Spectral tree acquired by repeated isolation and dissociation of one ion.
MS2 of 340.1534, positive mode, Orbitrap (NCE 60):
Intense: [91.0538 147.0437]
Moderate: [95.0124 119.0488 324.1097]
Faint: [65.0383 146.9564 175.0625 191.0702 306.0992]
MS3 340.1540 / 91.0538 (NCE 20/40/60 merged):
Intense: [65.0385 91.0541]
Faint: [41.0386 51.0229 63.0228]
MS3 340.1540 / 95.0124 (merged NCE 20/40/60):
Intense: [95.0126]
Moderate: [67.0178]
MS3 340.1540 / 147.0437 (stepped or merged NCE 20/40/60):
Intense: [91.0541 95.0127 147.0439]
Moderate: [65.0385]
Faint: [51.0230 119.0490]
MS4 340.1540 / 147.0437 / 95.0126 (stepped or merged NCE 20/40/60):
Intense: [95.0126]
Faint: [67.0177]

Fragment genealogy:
C20H22NO4+, minus C13H15NO4 gives C7H7+
C20H22NO4+, minus C11H15NO2 gives C9H7O2+, minus C4H4 gives C5H3O2+
ADDUCT	[M+H]+
FORMULA	C20H21NO4
SMILES	CC(C)c1ccc(OCC(=O)NCc2ccc(-c3ccco3)o2)cc1
